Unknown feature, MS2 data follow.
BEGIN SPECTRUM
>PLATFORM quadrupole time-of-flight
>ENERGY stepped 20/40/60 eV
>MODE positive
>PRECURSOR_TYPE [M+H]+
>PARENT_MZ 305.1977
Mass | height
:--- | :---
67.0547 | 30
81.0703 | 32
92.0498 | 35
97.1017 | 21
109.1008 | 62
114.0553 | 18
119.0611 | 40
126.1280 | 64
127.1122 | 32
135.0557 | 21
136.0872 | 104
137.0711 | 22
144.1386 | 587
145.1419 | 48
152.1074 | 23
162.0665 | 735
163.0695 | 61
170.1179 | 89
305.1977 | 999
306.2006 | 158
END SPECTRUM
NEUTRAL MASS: 304.1899
PRECURSOR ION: C16H25N4O2+
FRAGMENTS: 170.1179 C9H16NO2+; 162.0665 C8H8N3O+; 144.1386 C8H18NO+; 136.0872 C7H10N3+; 126.1280 C8H16N+; 119.0611 C7H7N2+; 109.1008 C8H13+; 92.0498 C6H6N+
FORMULA: C16H24N4O2
RDBE: 7
GROUPS: alcohol; urea; pyrrolidine
SMILES: CCCC1(CO)CCN(C(=O)Nc2ccc(C3CC3)nn2)C1
NAME: N-(6-cyclopropylpyridazin-3-yl)-3-(hydroxymethyl)-3-propylpyrrolidine-1-carboxamide
